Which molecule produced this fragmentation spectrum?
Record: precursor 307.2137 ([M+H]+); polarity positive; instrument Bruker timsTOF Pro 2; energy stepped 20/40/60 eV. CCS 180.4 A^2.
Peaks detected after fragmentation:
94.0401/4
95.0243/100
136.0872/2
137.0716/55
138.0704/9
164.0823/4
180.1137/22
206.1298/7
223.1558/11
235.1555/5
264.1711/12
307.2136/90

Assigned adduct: [M+H]+. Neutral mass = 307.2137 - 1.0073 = 306.2064 Da.
Filtering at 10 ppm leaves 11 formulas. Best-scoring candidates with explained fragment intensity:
C14H31N2O3P -2.6 ppm, 27%
C16H26N4O2 +2.8 ppm, 96%
C15H31ClN2O2 -3.2 ppm, 25%
C11H27ClN8 +5.6 ppm, 87%
Consensus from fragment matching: C16H26N4O2 (+2.8 ppm error, RDBE 6).
Key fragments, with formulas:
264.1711 C14H22N3O2+, loss of C2H5N
223.1558 C11H19N4O+, loss of C5H8O
180.1137 C9H14N3O+, loss of C7H13NO
137.0716 C7H9N2O+, loss of C9H18N2O
95.0243 C4H3N2O+, loss of C12H24N2O
Pieces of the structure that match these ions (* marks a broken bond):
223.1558 *N1CCN(C(=O)c2ccn(C(C)C)n2)CC1
137.0716 *C(=O)c1ccn(C(C)C)n1
95.0243 *C(=O)c1ccn(*)n1
With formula C16H26N4O2, the structure that explains the spectrum is CC(C)n1ccc(C(=O)N2CCN(C3CCOCC3)CC2)n1.
